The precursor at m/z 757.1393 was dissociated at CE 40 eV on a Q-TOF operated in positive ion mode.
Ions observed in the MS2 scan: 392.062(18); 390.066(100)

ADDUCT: [2M+Na]+
NEUTRAL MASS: 367.0757
FORMULA: C16H18ClN3O3S
